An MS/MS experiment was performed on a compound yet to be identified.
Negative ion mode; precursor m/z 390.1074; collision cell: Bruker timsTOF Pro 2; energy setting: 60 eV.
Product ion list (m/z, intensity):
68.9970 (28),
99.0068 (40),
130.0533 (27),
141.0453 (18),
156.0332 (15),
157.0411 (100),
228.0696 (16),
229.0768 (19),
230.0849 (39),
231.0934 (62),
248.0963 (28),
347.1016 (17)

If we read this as [M-H]-, the neutral should be 390.1074 + 1.0073 = 391.1147 Da.
Formula: C19H16F3N3O3, +0.8 ppm, RDBE 12 (one of 142 candidates at 10 ppm).
Peak-by-peak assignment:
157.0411 C9H5N2O-, loss of C10H10F3NO2
156.0332 C9H4N2O-, loss of C10H11F3NO2
141.0453 C9H5N2-, loss of C10H10F3NO3
130.0533 C8H6N2-, loss of C11H9F3NO3
99.0068 C2H2F3O-, loss of C17H13N3O2
Substructure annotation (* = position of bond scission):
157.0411 *c1ccc(-c2nnco2)cc1C
99.0068 *OCC(F)(F)F
With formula C19H16F3N3O3, the structure that explains the spectrum is Cc1cc(-c2nnco2)ccc1NC(=O)c1ccc(COCC(F)(F)F)cc1.
